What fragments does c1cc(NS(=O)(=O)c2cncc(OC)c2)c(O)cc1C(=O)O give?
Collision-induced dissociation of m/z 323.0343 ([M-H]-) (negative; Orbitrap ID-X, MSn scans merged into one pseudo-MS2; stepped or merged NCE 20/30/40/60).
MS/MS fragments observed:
78.0348 [15] "C5H4N-"
81.0220 [4]
82.0298 [3]
93.0220 [100] "C5H3NO-"
94.0299 [9] "C5H4NO-"
106.0299 [64] "C6H4NO-"
108.0454 [46] "C6H6NO-"
109.0169 [4]
124.0404 [48] "C6H6NO2-"
150.0191 [9] "C7H4NO3-"
172.0070 [19] "C6H6NO3S-"
323.0335 [7] "C13H11N2O6S-"
